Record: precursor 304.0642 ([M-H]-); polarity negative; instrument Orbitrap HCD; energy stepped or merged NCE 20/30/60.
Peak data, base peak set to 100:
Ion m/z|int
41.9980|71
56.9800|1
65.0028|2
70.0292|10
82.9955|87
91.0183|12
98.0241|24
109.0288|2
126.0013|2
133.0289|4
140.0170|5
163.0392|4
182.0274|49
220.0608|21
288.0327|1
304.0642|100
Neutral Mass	305.0722
Formula	C15H15NO4S
Fragments	220.0608 C11H10NO4-; 182.0274 C8H8NO2S-; 140.0170 C6H6NOS-; 98.0241 C4H4NO2-; 91.0183 C6H3O-; 82.9955 C4H3S-; 70.0292 C3H4NO-; 41.9980 CNO-
Smiles	N(CC(C)(O)c1ccc2c(c1)OCO2)C(=O)c1cccs1
